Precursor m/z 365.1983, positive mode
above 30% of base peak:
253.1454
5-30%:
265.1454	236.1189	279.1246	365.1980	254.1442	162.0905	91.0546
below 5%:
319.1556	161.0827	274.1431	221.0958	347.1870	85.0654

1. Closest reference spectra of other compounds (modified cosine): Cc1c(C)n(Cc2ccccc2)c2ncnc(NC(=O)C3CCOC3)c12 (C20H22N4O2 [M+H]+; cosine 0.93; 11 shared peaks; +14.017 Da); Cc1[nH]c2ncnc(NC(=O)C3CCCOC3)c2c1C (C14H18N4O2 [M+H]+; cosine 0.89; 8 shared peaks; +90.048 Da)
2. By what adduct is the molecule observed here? [M+H]+
3. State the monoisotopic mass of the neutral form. 364.1899
4. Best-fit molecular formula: C21H24N4O2
5. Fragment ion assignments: 279.1246 C16H15N4O+; 265.1454 C16H17N4+; 253.1454 C15H17N4+; 236.1189 C15H14N3+; 91.0546 C7H7+
6. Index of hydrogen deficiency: 12
7. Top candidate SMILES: C1CCC(C(=O)Nc2ncnc3c2c(C)c(C)n3Cc2ccccc2)CO1
8. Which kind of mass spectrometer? Bruker timsTOF Pro 2
9. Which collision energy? 40 eV
10. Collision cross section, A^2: 188.4
